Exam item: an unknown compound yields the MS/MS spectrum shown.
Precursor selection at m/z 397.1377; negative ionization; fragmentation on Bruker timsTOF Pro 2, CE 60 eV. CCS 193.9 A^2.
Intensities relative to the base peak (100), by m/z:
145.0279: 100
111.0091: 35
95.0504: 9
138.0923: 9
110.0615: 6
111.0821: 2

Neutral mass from [M-H]-: 397.1377 + 1.0073 = 398.1450 Da.
We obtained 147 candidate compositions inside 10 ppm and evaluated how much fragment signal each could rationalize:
C13H23FN4O9 +0.2 ppm, 100%
C17H18N8O4 -0.3 ppm, 100%
C19H21F3N2O4 -0.9 ppm, 100%
No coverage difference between C19H21F3N2O4 and C17H18N8O4 was observed; formula = C19H21F3N2O4 (-0.9 ppm, RDBE 9).
Assigned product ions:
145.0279 C7H4F3-, loss of C12H16N2O4
138.0923 C8H12NO-, loss of C11H8F3NO3
111.0091 C5H3O3-, loss of C14H17F3N2O
110.0615 C6H8NO-, loss of C13H12F3NO3
95.0504 C6H7O-, loss of C13H13F3N2O3
Final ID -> O=C(CC1(C(=O)O)CCC1)N1CCN(C(=O)c2ccc(C(F)(F)F)cc2)CC1 | C19H21F3N2O4
